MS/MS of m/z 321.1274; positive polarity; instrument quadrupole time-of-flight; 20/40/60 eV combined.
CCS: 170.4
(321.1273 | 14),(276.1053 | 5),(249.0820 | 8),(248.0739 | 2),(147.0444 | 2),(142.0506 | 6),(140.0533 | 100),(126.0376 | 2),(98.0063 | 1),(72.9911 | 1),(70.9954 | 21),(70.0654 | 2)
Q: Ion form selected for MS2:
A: [M+H]+
Q: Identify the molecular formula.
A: C16H20N2O3S
Q: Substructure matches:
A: amide; benzene ring; thiazole
Q: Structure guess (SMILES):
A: CC(Oc1ccc(OCc2csc(C(C)C)n2)cc1)C(N)=O
Q: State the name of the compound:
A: 2-(4-{[2-(propan-2-yl)-1,3-thiazol-4-yl]methoxy}phenoxy)propanamide
